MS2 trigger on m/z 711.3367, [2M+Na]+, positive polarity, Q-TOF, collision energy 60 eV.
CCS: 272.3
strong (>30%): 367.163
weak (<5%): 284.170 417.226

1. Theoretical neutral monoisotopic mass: 344.1736
2. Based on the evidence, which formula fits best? C19H24N2O4
